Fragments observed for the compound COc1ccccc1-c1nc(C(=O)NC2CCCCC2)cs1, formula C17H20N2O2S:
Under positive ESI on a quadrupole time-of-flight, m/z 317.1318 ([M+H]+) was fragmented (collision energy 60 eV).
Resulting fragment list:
mz: 91.055 ab: 99
mz: 104.051 ab: 56
mz: 116.050 ab: 46
mz: 119.050 ab: 45
mz: 132.045 ab: 23
mz: 133.053 ab: 73
mz: 137.006 ab: 52
mz: 146.061 ab: 61
mz: 175.010 ab: 100
mz: 190.033 ab: 65
mz: 203.004 ab: 59
mz: 218.028 ab: 49
